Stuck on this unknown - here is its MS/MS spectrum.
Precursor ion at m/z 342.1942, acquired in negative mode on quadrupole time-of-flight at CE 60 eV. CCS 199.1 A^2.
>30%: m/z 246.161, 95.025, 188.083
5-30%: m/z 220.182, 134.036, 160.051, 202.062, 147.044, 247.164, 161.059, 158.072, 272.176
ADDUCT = [M-H]-
FORMULA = C18H25N5O2
SMILES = c1cc(C(=O)Nc2cc(C3CCC(C(C)(C)C)CC3)n[nH]2)n[nH]c1=O
